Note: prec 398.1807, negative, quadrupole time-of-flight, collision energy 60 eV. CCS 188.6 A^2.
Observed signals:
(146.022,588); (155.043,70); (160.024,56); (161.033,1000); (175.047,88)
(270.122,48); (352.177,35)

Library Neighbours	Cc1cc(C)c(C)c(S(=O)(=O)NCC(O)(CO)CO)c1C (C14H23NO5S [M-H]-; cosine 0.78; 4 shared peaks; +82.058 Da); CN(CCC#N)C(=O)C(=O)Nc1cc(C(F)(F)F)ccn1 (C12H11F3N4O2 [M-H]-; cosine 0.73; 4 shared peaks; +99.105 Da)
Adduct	[M+HCOO]-
Neutral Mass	353.1827
Candidate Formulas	C19H28FNO2S (+0.1 ppm), C17H22F3N5 (-0.7 ppm), C14H23F4N5O (-3.9 ppm); 36 CHNOPSFCl formulas within 10 ppm
Formula	C17H22F3N5
Precursor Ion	C18H23F3N5O2-
Neutral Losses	CH2O2 (formic acid from the adduct) to 352.177
Groups	tertiary amine, pyridine, piperidine, pyrazole, trifluoromethyl
Name	N-{[(2R,3S)-1-methyl-2-(1-methyl-1H-pyrazol-5-yl)piperidin-3-yl]methyl}-2-(trifluoromethyl)pyridin-4-amine
Smiles	CN1CCCC(CNc2ccnc(C(F)(F)F)c2)C1c1ccnn1C
